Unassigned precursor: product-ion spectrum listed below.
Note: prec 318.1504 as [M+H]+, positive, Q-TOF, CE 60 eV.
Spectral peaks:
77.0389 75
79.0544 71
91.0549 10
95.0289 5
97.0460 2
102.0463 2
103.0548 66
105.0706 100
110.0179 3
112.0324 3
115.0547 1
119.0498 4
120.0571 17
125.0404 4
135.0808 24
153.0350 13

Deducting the [M+H]+ adduct from the precursor gives 318.1504 - 1.0073 = 317.1431 Da.
Elemental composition C18H20FNO3 (+1.3 ppm, RDBE 9), picked from 38 formulas within 10 ppm.
Given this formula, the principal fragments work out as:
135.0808 C9H11O+, loss of C9H10FNO2
120.0571 C8H8O+, loss of C10H13FNO2
103.0548 C8H7+, loss of C10H14FNO3
79.0544 C6H7+, loss of C12H14FNO3
77.0389 C6H5+, loss of C12H16FNO3; phenyl
Explained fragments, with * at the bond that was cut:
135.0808 *C(C)c1ccccc1OC
103.0548 *c1ccccc1C(*)C
79.0544 *c1ccccc1*
77.0389 *c1ccccc1*
The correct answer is 3-fluoro-4-methoxy-N-[1-(2-methoxyphenyl)ethyl]-N-methylbenzamide, C18H20FNO3, SMILES COc1ccc(C(=O)N(C)C(C)c2ccccc2OC)cc1F.
